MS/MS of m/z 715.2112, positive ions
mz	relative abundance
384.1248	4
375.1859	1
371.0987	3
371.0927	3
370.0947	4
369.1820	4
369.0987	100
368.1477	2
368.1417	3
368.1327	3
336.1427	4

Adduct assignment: [2M+Na]+. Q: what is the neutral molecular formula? C16H18N4O3S. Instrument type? Bruker timsTOF Pro 2. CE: 20 eV. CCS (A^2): 261.8.
